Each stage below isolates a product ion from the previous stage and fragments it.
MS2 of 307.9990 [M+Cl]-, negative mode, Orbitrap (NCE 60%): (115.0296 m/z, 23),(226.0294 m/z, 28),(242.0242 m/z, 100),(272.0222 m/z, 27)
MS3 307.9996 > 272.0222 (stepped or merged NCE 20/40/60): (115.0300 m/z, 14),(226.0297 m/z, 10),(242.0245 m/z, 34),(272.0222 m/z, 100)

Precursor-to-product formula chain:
C13H8Cl2N3O2- -(ClH)-> C13H7ClN3O2-
Question: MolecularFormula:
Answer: C13H8ClN3O2
Question: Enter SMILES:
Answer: O=[N+]([O-])c1ccc2nc(-c3ccc(Cl)cc3)[nH]c2c1
